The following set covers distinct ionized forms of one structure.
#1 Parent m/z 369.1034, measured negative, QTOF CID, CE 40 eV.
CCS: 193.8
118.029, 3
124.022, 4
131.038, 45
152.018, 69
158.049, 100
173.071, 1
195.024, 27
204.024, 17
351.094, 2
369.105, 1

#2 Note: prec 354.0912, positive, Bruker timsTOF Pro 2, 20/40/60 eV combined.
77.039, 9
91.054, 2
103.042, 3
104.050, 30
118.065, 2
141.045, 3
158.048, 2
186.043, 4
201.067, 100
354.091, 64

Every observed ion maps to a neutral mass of 370.1107 from 369.1034 as [M-H]-, 370.1105 from 354.0912 as [M+H-NH3]+.
Which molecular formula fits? C18H18N4O3S. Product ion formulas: from the [M-H]- precursor, 158.049 C9H6N2O-, 152.018 C7H6NOS-, 124.022 C6H6NS-. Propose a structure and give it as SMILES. O=C(N)c1c(NC(=O)c2nn(-c3ccccc3)cc2OC)sc(C)c1C.
